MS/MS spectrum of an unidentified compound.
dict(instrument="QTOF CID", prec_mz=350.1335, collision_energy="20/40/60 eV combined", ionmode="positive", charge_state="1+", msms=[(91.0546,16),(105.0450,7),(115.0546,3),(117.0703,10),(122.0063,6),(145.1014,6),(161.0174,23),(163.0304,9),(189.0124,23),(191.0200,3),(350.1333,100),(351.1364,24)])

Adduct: [M+H]+
Neutral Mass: 349.1249
Precursor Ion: C20H20N3OS+
Fragments: 189.0124 C9H5N2OS+, 161.0174 C8H5N2S+, 145.1014 C11H13+, 117.0703 C9H9+, 115.0546 C9H7+, 91.0546 C7H7+
Diagnostic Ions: 91.0546 = benzyl/tropylium
Formula: C20H19N3OS
Rdbe: 13
Groups: amide; benzene ring; pyridine; piperidine; thiazole
Name: 2-[5-(4-phenylpiperidine-1-carbonyl)-1,3-thiazol-2-yl]pyridine
Smiles: c1cccc(-c2ncc(C(=O)N3CCC(c4ccccc4)CC3)s2)n1
